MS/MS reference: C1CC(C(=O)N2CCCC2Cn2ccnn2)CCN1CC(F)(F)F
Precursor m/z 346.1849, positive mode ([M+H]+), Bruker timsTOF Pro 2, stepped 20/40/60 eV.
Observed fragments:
84.081 [28] / 93.057 [2] / 100.076 [3] / 107.073 [3] / 110.021 [5] / 112.037 [3] / 138.053 [4] / 150.053 [3] / 164.069 [4] / 166.084 [17] / 176.069 [20] / 178.084 [17] / 194.079 [35] / 277.153 [100] / 346.186 [56]
